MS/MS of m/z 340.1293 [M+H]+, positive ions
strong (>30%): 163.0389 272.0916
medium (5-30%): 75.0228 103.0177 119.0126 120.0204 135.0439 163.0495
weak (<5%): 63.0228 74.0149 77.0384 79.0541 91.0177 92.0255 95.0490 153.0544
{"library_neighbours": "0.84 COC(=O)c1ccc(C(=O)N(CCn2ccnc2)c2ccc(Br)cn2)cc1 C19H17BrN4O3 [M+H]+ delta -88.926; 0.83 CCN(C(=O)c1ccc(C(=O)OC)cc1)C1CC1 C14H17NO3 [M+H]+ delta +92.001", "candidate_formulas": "C18H17N3O4 (+0.3 ppm), C13H26ClN3OS2 (+4.3 ppm), C10H22Cl2F3N5 (+4.7 ppm); 32 CHNOPSFCl formulas within 5 ppm", "formula": "C18H17N3O4", "smiles": "COC(=O)c1ccc(C(=O)NCC(c2ccco2)n2cccn2)cc1", "instrument": "Orbitrap ID-X, MSn scans merged into one pseudo-MS2", "collision_energy": "NCE 15/20/40/60 merged"}
